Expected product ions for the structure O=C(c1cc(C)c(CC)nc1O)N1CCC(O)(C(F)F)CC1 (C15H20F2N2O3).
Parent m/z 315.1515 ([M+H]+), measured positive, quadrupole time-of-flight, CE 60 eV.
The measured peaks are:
(79.0546, 27)
(81.0703, 68)
(91.0547, 36)
(93.0578, 52) = C6H7N+
(94.0651, 20) = C6H8N+
(108.0810, 37) = C7H10N+
(109.0651, 28)
(164.0712, 100)
Ion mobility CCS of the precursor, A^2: 172.7
